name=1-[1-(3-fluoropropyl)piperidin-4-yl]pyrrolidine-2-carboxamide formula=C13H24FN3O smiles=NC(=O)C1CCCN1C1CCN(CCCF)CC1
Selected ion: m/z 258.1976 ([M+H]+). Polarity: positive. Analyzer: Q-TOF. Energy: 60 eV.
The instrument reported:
strong (above 30% of base peak): 90.0722, 96.0817, 116.0877, 124.1129, 144.1186 | medium (5-30%): 70.0658, 82.0658, 83.0740, 84.0815, 94.0655, 98.0971, 142.1032
